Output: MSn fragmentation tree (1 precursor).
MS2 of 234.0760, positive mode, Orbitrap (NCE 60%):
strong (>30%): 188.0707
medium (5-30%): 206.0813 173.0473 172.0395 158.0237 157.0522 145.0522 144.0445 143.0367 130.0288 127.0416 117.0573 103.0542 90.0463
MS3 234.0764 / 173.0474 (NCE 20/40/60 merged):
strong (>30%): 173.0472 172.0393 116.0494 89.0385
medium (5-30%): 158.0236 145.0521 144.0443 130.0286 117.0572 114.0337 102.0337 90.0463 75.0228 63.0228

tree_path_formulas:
C12H12NO4+, minus C2H5O2 gives C10H7NO2+
Q: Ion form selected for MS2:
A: [M+H]+
Q: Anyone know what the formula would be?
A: C12H11NO4
Q: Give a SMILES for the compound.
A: COc1cc2ccc(C(=O)O)nc2cc1OC
